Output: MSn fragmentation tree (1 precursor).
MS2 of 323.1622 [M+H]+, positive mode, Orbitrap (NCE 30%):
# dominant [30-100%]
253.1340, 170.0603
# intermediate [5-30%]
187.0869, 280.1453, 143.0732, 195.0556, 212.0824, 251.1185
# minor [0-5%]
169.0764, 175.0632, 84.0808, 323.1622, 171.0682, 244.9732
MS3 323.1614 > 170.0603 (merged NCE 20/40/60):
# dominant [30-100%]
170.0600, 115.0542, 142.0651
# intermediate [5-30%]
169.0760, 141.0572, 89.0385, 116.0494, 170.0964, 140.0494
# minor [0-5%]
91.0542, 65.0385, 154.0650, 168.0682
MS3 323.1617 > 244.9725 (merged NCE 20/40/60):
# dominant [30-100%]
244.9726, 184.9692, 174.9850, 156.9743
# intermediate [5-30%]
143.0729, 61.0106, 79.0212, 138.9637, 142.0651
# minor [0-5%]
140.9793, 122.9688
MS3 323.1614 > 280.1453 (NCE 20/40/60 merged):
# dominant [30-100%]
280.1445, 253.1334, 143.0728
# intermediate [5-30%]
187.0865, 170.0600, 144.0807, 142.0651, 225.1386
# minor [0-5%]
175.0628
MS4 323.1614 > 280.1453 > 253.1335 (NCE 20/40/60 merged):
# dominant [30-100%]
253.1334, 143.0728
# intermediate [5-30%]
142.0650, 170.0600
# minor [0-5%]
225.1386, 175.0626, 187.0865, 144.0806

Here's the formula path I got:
C17H19N6O+ -(C6H11N5)-> C11H8NO+
{"formula": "C17H18N6O", "smiles": "Cc1ccnc2ccc(C(=O)NC3(c4nn[nH]n4)CCCC3)cc12"}
